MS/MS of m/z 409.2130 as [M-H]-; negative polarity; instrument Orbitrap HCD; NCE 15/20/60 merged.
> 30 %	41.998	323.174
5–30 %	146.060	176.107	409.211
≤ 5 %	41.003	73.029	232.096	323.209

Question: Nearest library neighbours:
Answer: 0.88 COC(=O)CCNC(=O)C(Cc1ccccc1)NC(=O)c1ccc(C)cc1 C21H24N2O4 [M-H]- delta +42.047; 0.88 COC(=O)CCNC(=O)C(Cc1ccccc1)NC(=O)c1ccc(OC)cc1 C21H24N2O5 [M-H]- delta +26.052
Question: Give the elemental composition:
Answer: C24H30N2O4
Question: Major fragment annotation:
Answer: 41.998 CNO-
Question: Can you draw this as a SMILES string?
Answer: COC(=O)CCNC(=O)C(Cc1ccccc1)NC(=O)c1ccc(C(C)(C)C)cc1
